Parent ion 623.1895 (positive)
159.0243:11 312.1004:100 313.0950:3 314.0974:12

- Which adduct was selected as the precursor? [2M+H]+
- Anyone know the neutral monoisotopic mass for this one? 311.0915
- Deduce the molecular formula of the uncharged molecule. C11H16F3N3O2S
- Functional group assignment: sulfonamide, imidazole, trifluoromethyl
- What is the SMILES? Cc1nc(S(=O)(=O)N2CC(C)(CC(F)(F)F)C2)cn1C
- Instrument: Bruker timsTOF Pro 2
- Collision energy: stepped 20/40/60 eV
- CCS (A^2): 223.4
